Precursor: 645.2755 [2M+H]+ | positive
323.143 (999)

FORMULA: C16H22N2O3S
RDBE: 7
INSTRUMENT: Bruker timsTOF Pro 2
COLLISION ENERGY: 20 eV
CCS: 256.6
